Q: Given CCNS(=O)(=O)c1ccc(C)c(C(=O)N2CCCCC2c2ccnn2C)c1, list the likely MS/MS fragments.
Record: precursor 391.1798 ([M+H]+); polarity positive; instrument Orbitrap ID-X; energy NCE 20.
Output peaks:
strong (>30%): 226.0532 282.1272 391.1791 149.0233 309.1266
medium (5-30%): 228.0802 167.0341 71.0854
